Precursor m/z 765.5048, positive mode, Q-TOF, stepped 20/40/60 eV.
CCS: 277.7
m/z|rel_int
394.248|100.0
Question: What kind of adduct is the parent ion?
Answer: [2M+Na]+
Question: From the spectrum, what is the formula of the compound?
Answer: C22H33N3O2
Question: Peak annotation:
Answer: 394.248 C22H33N3NaO2+
